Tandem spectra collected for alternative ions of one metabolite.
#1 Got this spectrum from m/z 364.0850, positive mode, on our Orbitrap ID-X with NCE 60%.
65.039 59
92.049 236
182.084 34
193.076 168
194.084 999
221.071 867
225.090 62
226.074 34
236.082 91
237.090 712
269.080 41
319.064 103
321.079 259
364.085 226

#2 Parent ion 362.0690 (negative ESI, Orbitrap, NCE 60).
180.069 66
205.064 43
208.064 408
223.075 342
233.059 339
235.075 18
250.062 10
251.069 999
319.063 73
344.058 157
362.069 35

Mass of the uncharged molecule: 363.0777 from 364.0850 as [M+H]+, 363.0763 from 362.0690 as [M-H]-.
1. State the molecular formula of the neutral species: C20H14ClN3O2
2. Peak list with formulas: from the [M-H]- precursor, 344.058 C20H11ClN3O-; 319.063 C19H12ClN2O-; 251.069 C14H9N3O2-; 223.075 C13H9N3O-; 180.069 C12H8N2-
3. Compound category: Organoheterocyclic compounds > Benzimidazoles > Phenylbenzimidazoles
4. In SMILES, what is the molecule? NC(=O)c1ccc2nc(-c3ccc(Oc4ccc(Cl)cc4)cc3)[nH]c2c1
